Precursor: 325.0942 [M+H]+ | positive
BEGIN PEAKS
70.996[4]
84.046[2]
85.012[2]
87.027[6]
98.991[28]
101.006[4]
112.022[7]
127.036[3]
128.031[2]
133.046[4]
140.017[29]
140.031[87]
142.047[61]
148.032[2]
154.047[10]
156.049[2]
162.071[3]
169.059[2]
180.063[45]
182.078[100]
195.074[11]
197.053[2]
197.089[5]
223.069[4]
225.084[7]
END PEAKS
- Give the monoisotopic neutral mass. 324.0856
- Which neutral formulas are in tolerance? C9H18ClN6O3P (+0.8 ppm), C14H17FN4S2 (-2.9 ppm), C8H16F4N4O3S (-3.1 ppm), C10H14F2N4O6 (-3.8 ppm), C14H14F2N4OS (+4.0 ppm); 72 CHNOPSFCl formulas within 10 ppm
- Based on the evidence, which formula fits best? C14H14F2N4OS
- Major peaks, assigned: 195.074 C10H9F2N2+; 182.078 C10H10F2N+; 180.063 C10H8F2N+; 142.047 C7H6F2N+; 140.031 C7H4F2N+
- Enter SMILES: Cc1nnsc1C(=O)NC1CCN(c2ccc(F)cc2F)C1
- What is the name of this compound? N-[1-(2,4-difluorophenyl)pyrrolidin-3-yl]-4-methyl-1,2,3-thiadiazole-5-carboxamide
- Instrument: Bruker timsTOF Pro 2
- Energy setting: 40 eV
